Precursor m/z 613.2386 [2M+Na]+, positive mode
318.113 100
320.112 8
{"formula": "C15H21NO3S", "instrument": "Bruker timsTOF Pro 2", "collision_energy": "stepped 20/40/60 eV", "ccs": "241.6"}
